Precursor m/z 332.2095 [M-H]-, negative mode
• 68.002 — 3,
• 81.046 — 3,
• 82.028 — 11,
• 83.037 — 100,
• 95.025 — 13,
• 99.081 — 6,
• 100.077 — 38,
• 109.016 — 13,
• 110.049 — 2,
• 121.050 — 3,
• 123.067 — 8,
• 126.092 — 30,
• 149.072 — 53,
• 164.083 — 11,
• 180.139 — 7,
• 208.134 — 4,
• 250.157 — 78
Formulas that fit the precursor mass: C17H27N5O2 (+0.9 ppm), C17H35NOS2 (+2.3 ppm), C16H32ClN3O2 (-4.6 ppm), C16H31NO6 (+4.9 ppm); 12 CHNOPSFCl formulas within 10 ppm. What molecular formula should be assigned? C17H27N5O2. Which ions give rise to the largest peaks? 164.083 C8H10N3O-, 149.072 C8H9N2O-, 126.092 C7H12NO-, 123.067 C5H7N4-, 109.016 C3HN4O-, 100.077 C5H10NO-, 83.037 C2H3N4-, 82.028 C4H4NO-. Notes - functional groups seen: amide. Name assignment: N-(4-cyclopropyl-4H-1,2,4-triazol-3-yl)-4-(2,2-dimethylpropanamido)cyclohexane-1-carboxamide. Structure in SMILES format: CC(C)(C)C(=O)NC1CCC(C(=O)Nc2nncn2C2CC2)CC1. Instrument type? Bruker timsTOF Pro 2. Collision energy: 60 eV. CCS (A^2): 194.9.
